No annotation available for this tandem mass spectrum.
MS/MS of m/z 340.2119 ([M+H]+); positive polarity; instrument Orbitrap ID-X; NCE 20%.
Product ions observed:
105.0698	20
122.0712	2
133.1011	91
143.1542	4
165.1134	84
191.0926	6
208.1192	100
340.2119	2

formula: C19H25N5O
smiles: CCC(NC(=O)N1CCN(c2cccnn2)CC1)c1ccc(C)cc1
